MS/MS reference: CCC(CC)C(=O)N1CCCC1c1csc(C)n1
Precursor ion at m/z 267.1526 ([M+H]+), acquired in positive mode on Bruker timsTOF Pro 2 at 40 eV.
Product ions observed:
71.086 4 C5H11+
77.039 9
94.066 10 C6H8N+
100.022 4 C4H6NS+
111.027 25 C6H7S+
118.066 8 C8H8N+
140.054 4 C7H10NS+
150.038 2 C8H8NS+
152.053 100 C8H10NS+
169.080 11 C8H13N2S+
